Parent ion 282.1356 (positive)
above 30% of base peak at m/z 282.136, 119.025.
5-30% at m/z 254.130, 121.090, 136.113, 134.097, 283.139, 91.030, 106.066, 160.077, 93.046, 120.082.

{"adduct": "[M+H]+", "formula": "C15H15N5O", "smiles": "Cc1cc(C)c(NC(=O)c2cnc3[nH]nnc3c2)c(C)c1", "instrument": "Bruker timsTOF Pro 2", "collision_energy": "stepped 20/40/60 eV", "ccs": "168.8"}
